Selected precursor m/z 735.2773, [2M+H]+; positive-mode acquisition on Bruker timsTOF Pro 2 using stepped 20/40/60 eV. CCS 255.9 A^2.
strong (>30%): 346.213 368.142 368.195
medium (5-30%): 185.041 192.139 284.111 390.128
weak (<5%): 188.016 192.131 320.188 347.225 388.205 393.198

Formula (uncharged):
C17H19F2N3O4
Assigned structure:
CCOc1ccc(F)c(C(=O)N2CC(OC)CC2c2nnc(C)o2)c1F
